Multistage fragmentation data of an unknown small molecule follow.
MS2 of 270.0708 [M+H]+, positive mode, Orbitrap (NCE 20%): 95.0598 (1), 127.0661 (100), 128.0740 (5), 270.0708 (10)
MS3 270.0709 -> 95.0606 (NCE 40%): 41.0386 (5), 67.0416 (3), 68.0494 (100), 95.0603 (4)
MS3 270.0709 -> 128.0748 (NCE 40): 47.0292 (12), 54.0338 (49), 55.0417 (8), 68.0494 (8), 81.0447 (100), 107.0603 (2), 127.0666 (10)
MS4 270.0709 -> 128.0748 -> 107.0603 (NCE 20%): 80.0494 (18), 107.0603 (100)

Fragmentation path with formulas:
C11H13FN3O2S+ -(C6H6FNO2S)-> C5H7N2+
C11H13FN3O2S+ -(C5H4NO2S)-> C6H9FN2+ -(FH2)-> C6H7N2+
{"formula": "C11H12FN3O2S", "smiles": "O=S(=O)(Cc1cnn(CCF)c1)c1ccccn1"}
